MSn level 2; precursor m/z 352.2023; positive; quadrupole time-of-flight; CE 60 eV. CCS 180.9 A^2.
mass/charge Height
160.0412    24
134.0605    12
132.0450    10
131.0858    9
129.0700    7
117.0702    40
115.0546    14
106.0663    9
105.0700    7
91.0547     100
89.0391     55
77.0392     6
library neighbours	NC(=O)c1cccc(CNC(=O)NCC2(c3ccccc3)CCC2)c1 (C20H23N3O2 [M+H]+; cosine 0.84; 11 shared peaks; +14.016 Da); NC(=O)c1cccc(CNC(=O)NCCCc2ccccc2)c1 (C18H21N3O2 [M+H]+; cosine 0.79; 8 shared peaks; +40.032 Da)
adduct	[M+H]+
neutral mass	351.1947
formula	C21H25N3O2
smiles	NC(=O)c1cccc(CNC(=O)N2CCCC(Cc3ccccc3)C2)c1
